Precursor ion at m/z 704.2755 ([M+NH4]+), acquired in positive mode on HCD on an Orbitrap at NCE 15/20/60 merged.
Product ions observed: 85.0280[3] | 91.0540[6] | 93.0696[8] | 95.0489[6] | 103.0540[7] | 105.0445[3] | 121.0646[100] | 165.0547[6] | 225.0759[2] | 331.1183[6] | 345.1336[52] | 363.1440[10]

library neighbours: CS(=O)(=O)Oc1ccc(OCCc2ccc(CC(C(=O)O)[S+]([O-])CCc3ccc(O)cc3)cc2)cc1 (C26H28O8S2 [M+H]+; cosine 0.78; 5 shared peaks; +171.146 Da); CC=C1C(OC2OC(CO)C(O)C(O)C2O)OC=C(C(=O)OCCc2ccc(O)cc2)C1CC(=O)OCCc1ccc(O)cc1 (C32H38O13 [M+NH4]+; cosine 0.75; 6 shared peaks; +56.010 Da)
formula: C31H42O17
class: Lipids and lipid-like molecules > Prenol lipids > Terpene glycosides
np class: Terpenoids / Monoterpenoids / Secoiridoid monoterpenoids
smiles: CC=C1C(OC2OC(COC3OC(CO)C(O)C(O)C3O)C(O)C(O)C2O)OC=C(C(=O)OC)C1CC(=O)OCCc1ccc(O)cc1
name: Excelside b
reported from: Fraxinus excelsior, Fraxinus angustifolia
